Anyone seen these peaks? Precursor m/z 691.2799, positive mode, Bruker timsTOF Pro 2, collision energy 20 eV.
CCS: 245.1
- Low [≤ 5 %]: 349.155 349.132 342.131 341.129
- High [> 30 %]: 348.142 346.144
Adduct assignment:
[2M+H]+
Anyone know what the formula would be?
C17H20ClN5O
What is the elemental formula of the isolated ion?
C34H41Cl2N10O2+
